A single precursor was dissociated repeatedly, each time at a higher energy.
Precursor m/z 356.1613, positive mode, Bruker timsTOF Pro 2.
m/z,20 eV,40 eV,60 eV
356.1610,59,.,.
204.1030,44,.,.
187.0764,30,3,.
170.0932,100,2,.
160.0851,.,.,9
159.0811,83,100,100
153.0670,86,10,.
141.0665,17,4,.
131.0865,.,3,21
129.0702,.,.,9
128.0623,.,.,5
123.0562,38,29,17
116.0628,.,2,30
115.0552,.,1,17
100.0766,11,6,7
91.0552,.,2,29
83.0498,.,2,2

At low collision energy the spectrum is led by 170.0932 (C7H12N3O2+); at high energy, 159.0811 (C11H11O+) takes over.
- PRECURSOR_TYPE: [M+H]+
- Fragmentation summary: 204.1030 C12H14NO2+, 187.0764 C12H11O2+, 170.0932 C7H12N3O2+, 159.0811 C11H11O+, 153.0670 C7H9N2O2+, 141.0665 C6H9N2O2+, 131.0865 C10H11+, 123.0562 C6H7N2O+
- Molecular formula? C19H21N3O4
- Enter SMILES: Cc1ccc2c(CC(=O)NC3(c4ncon4)CCOCC3)coc2c1C
